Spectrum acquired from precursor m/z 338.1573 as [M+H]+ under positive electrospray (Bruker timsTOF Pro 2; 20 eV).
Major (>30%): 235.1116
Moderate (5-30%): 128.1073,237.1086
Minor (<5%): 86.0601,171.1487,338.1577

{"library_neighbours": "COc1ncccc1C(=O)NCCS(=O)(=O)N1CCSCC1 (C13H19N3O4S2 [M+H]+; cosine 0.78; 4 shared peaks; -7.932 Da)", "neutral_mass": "337.1494", "formula": "C13H27N3O3S2", "smiles": "O=S(=O)(CCNC(=O)N(CCC)CCC)N1CCSCC1"}
